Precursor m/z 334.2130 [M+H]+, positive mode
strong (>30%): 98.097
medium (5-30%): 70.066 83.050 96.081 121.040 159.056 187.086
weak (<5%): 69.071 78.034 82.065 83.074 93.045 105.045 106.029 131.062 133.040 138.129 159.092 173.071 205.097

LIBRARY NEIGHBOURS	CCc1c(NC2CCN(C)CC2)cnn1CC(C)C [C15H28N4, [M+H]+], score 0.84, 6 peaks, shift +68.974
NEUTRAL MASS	333.2052
FORMULA	C18H27N3O3
SMILES	CCOC(=O)c1cccnc1NC1CCN(CC2CCOC2)CC1
INSTRUMENT	Bruker timsTOF Pro 2
COLLISION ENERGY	60 eV
CCS	183.1
